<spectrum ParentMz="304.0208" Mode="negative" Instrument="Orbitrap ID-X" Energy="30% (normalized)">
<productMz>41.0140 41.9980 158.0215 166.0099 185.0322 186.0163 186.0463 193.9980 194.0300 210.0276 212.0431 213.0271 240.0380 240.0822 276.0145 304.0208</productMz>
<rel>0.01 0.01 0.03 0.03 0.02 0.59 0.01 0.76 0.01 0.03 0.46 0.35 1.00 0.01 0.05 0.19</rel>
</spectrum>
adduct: [M-H]-
formula: C10H7ClF3N5O
smiles: O=C(Cn1cnnn1)Nc1cc(C(F)(F)F)ccc1Cl
